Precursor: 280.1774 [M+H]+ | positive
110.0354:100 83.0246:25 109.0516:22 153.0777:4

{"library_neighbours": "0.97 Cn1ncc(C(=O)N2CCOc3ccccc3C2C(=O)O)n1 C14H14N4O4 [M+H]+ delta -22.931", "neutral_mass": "279.1695", "formula": "C13H21N5O2", "precursor_ion": "C13H22N5O2+", "groups": "amide; lactam; piperazine", "smiles": "CC(C)CN1CCN(C(=O)c2cnn(C)n2)C(C)C1=O", "instrument": "Bruker timsTOF Pro 2", "collision_energy": "60 eV", "ccs": "167.6"}
